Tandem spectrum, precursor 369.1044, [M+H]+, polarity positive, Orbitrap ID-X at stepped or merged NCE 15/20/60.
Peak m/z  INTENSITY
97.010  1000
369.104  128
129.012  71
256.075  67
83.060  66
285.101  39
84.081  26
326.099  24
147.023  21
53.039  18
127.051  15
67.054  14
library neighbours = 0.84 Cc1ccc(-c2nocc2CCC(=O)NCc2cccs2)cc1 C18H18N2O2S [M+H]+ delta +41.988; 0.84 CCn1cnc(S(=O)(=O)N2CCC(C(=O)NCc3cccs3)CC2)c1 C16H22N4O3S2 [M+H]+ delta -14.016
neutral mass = 368.0977
formula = C15H20N4O3S2
groups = sulfone; urea; piperidine; thiophene; imidazole
smiles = C1CC(S(=O)(=O)c2nccn2C)CCN1C(=O)NCc1cccs1
